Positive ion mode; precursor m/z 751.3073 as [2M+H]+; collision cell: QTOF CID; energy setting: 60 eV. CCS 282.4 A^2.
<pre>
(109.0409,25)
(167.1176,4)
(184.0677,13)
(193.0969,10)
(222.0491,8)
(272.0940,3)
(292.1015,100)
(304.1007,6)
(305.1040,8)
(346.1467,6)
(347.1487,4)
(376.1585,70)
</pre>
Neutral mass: 375.1507
Chemical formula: C18H19F2N5O2
Which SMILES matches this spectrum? Cc1c(C(=O)Nc2ccc3[nH]c(C(F)F)nc3c2)cnn1C1CCOCC1
